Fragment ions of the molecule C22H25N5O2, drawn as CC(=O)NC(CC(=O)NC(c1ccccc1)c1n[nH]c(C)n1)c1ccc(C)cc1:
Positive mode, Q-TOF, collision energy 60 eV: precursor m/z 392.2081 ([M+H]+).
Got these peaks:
       M/Z  Rel. Int.
=====================
   131.061        100
   172.088         74
   120.081         39
    77.039         20
   117.070         17
   145.065         16
   103.054         12
   115.055         10
